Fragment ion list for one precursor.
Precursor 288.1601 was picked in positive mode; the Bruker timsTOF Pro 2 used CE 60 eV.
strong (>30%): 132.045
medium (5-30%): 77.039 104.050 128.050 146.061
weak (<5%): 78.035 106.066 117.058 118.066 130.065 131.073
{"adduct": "[M+H]+", "formula": "C17H21NO3", "rdbe": "8", "smiles": "O=C(CC1(C(=O)O)CCC1)N1CCCCc2ccccc21", "name": "1-[2-oxo-2-(2,3,4,5-tetrahydro-1H-1-benzazepin-1-yl)ethyl]cyclobutane-1-carboxylic acid"}
